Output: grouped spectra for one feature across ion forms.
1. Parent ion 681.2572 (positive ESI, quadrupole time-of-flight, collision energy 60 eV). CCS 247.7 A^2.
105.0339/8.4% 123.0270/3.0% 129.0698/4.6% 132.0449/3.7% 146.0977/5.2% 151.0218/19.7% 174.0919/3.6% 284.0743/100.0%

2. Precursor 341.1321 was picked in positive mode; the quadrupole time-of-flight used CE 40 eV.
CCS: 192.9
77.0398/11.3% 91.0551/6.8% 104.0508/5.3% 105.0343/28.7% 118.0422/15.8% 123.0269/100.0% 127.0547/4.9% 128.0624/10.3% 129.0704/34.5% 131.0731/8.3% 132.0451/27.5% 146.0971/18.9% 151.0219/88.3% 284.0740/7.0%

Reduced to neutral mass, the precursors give 340.1250 from 681.2572 as [2M+H]+, 340.1248 from 341.1321 as [M+H]+.
- Which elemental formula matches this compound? C19H20N2O2S
- List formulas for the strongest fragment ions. from the [2M+H]+ precursor, 284.0743 C16H14NO2S+; 151.0218 C8H7OS+; 146.0977 C10H12N+; 132.0449 C8H6NO+; 105.0339 C7H5O+
- Structure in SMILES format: O=C(NC1CC1)c1ccc(CNC(=O)c2sccc2C2CC2)cc1
